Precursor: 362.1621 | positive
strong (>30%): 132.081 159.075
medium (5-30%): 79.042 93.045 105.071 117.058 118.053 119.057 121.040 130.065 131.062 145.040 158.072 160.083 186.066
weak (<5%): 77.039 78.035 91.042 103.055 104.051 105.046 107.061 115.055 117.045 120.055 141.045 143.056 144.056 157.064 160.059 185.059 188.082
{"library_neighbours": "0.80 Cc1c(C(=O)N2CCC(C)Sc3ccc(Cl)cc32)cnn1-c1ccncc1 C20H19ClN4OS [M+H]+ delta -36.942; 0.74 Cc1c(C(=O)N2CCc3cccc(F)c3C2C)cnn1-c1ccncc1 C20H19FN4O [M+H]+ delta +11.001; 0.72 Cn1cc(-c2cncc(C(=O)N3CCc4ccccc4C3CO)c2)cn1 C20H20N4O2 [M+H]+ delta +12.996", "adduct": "[M+H]+", "formula": "C20H19N5O2", "groups": "amide, benzene ring, pyridine, pyrazole", "smiles": "c1(C)c(C(=O)N2CCc3ccccc3C2C(N)=O)cnn1-c1ccncc1", "instrument": "Bruker timsTOF Pro 2", "collision_energy": "60 eV", "ccs": "195.2"}
